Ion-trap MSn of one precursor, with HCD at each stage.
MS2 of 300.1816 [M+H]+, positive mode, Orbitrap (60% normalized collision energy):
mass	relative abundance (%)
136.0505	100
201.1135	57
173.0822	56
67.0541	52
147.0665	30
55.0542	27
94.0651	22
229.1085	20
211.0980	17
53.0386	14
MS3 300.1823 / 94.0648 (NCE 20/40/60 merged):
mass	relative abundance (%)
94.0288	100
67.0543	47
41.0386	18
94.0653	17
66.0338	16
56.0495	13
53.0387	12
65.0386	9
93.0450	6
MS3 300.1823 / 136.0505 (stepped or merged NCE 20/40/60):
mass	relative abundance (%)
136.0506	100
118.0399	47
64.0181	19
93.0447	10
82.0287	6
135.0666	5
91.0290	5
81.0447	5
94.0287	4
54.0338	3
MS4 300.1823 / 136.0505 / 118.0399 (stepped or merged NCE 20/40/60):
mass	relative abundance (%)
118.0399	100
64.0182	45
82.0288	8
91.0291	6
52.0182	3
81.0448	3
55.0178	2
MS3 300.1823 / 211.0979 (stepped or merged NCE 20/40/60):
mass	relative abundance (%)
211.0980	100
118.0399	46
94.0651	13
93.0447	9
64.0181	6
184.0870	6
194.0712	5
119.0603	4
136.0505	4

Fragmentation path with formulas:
C16H22N5O+, minus C10H14N4O gives C6H8N+
C16H22N5O+, minus C4H11NO gives C12H11N4+
Composition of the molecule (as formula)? C16H21N5O
Can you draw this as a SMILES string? C1CC(C(=O)NCC2CC2)CN(c2ncnc3[nH]ccc23)C1
